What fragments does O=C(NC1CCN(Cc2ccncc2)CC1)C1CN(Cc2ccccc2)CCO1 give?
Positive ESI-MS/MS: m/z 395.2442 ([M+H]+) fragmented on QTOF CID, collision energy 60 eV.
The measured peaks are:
80.0504;0.04 91.0548;1.00 92.0516;0.20 106.0656;0.03 121.0762;0.02 147.0924;0.02 173.1080;0.05 175.1237;0.10
